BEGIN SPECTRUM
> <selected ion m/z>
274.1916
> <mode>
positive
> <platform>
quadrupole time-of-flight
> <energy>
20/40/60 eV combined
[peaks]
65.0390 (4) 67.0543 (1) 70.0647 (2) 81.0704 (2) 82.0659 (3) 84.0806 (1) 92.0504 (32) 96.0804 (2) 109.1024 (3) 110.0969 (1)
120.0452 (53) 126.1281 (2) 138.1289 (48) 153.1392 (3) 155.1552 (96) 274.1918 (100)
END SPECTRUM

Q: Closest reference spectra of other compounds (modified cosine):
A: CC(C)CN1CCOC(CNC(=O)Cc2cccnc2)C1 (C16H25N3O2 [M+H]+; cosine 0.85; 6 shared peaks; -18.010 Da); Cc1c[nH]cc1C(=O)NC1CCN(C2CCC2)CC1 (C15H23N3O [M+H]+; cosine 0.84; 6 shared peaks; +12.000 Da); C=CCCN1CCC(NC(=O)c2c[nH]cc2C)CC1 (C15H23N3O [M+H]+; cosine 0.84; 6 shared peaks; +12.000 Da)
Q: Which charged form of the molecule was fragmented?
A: [M+H]+
Q: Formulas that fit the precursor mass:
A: C16H23N3O (+0.8 ppm), C13H24FN3O2 (-3.4 ppm), C14H28NO2P (-5.3 ppm), C15H28ClNO (-5.9 ppm); 6 CHNOPSFCl formulas within 10 ppm
Q: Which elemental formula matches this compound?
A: C16H23N3O
Q: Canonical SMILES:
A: O=C(Cc1cccnc1)N1CCC(C2CCNC2)CC1
